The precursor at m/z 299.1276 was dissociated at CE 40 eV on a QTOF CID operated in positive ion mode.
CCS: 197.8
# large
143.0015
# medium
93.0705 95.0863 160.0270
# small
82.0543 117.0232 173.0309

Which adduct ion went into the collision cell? [M+H]+. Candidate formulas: C13H19ClN4O2 (+2.2 ppm), C11H23O7P (+7.3 ppm), C14H14N6O2 (+8.4 ppm); 37 CHNOPSFCl formulas within 10 ppm. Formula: C13H19ClN4O2. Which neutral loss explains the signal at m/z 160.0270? C8H13NO. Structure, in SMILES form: Cn1ncc(Cl)c1C(=O)NCC1CCC(C(N)=O)CC1. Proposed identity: 4-chloro-1-methyl-N-{[(1r,4r)-4-carbamoylcyclohexyl]methyl}-1H-pyrazole-5-carboxamide.
